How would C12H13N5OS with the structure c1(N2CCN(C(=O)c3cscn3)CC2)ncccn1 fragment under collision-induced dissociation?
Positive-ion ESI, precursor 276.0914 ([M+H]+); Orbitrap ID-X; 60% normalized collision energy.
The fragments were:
Dominant, > 30 %: 129.996
Intermediate, 5–30 %: 155.027 [C6H7N2OS+], 122.071 [C6H8N3+], 111.985 [C4H2NOS+], 111.001 [C4H3N2S+]
Minor, ≤ 5 %: 95.060 [C5H7N2+], 80.049 [C5H6N+], 45.033
